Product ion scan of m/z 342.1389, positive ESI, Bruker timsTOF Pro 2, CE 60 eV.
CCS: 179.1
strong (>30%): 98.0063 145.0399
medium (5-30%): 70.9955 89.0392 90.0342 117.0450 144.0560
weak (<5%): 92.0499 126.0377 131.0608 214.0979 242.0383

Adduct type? [M+H]+
What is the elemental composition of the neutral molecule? C17H19N5OS
What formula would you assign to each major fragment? 145.0399 C8H5N2O+; 144.0560 C8H6N3+; 117.0450 C7H5N2+; 98.0063 C4H4NS+
Compound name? 3-{4-[(1,3-thiazol-4-yl)methyl]-1,4-diazepane-1-carbonyl}-1H-indazole
Inferred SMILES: O=C(c1n[nH]c2ccccc12)N1CCCN(Cc2cscn2)CC1
